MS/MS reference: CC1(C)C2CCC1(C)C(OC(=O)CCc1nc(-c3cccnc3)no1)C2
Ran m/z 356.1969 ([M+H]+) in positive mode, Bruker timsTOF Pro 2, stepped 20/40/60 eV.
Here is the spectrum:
105.045	12
120.056	6
121.040	50
161.059	4
220.072	100
356.198	69
